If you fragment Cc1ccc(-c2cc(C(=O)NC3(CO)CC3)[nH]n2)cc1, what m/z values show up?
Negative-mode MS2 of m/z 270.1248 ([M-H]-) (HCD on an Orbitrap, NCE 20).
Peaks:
270.1243 (int. 999) C15H16N3O2-
240.1137 (int. 143) C14H14N3O-
226.1345 (int. 62) C14H16N3-
162.0468 (int. 44)
157.0765 (int. 257) C10H9N2-
112.0399 (int. 142) C5H6NO2-
